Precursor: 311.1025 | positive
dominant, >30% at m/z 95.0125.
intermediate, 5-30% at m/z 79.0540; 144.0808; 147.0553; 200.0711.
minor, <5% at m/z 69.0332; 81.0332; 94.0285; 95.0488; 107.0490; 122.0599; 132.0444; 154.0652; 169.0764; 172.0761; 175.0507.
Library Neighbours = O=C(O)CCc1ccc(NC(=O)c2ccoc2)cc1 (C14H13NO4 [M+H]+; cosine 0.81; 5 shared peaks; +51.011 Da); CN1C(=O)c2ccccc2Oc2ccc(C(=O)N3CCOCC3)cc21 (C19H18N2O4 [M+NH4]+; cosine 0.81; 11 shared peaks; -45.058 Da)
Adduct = [M+H]+
Candidate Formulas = C15H16F2N2OS (+0.3 ppm), C17H14N2O4 (-0.4 ppm), C13H18F3O3P (+2.1 ppm), C10H11F5N6 (-4.2 ppm); 28 CHNOPSFCl formulas within 5 ppm
Formula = C17H14N2O4
Precursor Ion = C17H15N2O4+
Smiles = Cc1ccc(NC(=O)c2ccco2)cc1NC(=O)c1ccco1
Name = N-[5-(2-furoylamino)-2-methylphenyl]-2-furamide
Instrument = Orbitrap ID-X
Collision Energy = 60% (normalized)
